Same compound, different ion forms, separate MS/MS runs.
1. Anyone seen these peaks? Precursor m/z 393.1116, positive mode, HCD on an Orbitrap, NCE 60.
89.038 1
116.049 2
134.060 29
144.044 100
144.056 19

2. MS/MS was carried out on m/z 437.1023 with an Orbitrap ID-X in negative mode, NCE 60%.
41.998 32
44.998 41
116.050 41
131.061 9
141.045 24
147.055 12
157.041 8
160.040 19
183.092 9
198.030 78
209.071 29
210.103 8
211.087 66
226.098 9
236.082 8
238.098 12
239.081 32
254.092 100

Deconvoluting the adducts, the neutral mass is 392.1043 from 393.1116 as [M+H]+, 392.1041 from 437.1023 as [M+HCOO]-.
formula	C21H17ClN4O2
fragments	from the [M+H]+ precursor, 144.044 C9H6NO+
smiles	O=C(c1cccc2[nH]ccc12)N1CCCC1c1nc(-c2cccc(Cl)c2)no1
name	4-{2-[3-(3-CHLOROPHENYL)-1,2,4-OXADIAZOL-5-YL]PYRROLIDINE-1-CARBONYL}-1H-INDOLE
